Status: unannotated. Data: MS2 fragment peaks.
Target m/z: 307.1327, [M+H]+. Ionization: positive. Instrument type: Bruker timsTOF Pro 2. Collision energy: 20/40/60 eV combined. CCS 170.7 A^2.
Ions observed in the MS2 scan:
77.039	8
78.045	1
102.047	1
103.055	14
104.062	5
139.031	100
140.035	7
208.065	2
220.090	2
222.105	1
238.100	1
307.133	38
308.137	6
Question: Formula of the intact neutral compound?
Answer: C15H19ClN4O
Question: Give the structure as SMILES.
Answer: Cc1cc(CN2CCC(O)(Cn3ccnn3)C2)ccc1Cl
